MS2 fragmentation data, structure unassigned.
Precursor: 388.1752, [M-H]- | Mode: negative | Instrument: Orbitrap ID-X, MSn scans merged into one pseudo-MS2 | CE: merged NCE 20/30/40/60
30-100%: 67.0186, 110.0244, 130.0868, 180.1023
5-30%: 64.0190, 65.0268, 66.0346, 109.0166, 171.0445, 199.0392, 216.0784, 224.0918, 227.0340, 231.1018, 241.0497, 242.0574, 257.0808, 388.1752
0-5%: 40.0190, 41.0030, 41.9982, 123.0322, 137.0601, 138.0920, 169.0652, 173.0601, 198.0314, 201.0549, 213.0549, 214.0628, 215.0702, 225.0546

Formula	C21H27NO6
Smiles	c1(C)c(CCC(=O)NC(CC(C)C)C(=O)O)c(=O)oc2c(C)c(OC)ccc12
Name	EiM07-28543
